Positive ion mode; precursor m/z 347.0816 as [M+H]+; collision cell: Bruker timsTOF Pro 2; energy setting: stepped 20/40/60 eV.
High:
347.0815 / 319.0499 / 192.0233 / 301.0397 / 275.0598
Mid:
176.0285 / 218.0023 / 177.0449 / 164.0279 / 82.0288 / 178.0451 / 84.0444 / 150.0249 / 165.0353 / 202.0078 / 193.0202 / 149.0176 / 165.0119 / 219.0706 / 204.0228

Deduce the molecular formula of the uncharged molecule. C15H14N4O4S
Major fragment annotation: 319.0499 C13H11N4O4S+, 301.0397 C13H9N4O3S+, 275.0598 C12H11N4O2S+, 218.0023 C9H4N3O2S+, 192.0233 C8H6N3OS+, 176.0285 C8H6N3S+, 164.0279 C7H6N3S+, 82.0288 C4H4NO+
Best-matching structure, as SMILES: c1cc(NC(=O)c2cc(C)no2)cc2sc(NC(=O)OCC)nc12
